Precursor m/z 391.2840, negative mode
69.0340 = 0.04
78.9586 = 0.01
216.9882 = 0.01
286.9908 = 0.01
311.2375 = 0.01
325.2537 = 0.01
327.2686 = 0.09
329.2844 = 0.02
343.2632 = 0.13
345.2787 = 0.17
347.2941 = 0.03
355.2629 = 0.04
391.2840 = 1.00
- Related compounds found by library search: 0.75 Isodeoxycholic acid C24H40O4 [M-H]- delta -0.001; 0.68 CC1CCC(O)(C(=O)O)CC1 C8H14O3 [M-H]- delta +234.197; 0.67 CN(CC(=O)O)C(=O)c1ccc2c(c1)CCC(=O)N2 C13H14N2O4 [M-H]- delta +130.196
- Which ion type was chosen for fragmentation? [M-H]-
- Write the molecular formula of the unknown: C24H40O4
- Ring/double-bond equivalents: 5
- Annotated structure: C12CC(O)C3(C)C(C(C)CCC(=O)O)CCC3C1CCC1CC(O)CCC12C
- Putative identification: Deoxycholic acid
- Give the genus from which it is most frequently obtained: Homo
- Instrument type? Orbitrap ID-X
- Energy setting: merged NCE 20/60
